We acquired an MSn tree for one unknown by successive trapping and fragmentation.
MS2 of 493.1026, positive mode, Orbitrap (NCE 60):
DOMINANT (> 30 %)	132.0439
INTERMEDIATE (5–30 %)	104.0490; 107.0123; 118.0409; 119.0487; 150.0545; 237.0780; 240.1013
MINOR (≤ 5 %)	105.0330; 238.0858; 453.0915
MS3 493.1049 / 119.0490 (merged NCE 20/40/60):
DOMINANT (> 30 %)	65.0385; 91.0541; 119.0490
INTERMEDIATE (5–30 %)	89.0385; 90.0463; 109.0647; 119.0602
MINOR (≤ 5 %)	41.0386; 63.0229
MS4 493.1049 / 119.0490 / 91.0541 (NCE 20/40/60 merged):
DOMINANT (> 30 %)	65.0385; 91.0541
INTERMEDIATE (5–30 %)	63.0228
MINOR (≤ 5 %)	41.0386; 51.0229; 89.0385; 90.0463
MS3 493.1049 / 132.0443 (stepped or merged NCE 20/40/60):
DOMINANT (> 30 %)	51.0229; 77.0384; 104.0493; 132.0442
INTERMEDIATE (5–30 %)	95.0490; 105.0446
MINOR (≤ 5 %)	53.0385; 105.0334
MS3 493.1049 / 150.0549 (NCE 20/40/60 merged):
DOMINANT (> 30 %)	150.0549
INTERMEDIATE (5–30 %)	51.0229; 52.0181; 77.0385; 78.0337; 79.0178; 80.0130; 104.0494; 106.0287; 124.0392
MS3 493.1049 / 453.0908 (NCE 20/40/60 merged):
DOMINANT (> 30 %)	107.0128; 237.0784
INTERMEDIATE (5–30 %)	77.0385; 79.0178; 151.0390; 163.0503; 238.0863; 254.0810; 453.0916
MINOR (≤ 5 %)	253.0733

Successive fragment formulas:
C23H20F3N2O5S+, minus C15H13F3N2O4S gives C8H7O+, minus CO gives C7H7+
C23H20F3N2O5S+, minus C15H14F3NO4S gives C8H6NO+
C23H20F3N2O5S+, minus C15H12F3NO3S gives C8H8NO2+
C23H20F3N2O5S+, minus F2H2 gives C23H18FN2O5S+
Adduct	[M+H]+
Formula	C23H19F3N2O5S
Smiles	O=C(Nc1ccc2c(c1)OCCO2)c1ccc(CNS(=O)(=O)c2cccc(C(F)(F)F)c2)cc1
